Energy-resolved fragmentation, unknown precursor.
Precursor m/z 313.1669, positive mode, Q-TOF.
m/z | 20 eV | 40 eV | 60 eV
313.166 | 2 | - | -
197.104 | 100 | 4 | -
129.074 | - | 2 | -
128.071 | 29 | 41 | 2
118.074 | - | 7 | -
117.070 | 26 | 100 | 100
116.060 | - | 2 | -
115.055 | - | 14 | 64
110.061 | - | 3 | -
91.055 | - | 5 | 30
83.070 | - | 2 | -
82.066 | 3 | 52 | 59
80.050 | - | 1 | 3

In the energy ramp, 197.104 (C8H13N4O2+) starts as the base peak and 117.070 (C9H9+) ends as it.
{"adduct": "[M+H]+", "formula": "C17H20N4O2", "smiles": "O=C(O)C1CC(NC2CCc3ccccc32)C(n2ccnn2)C1"}
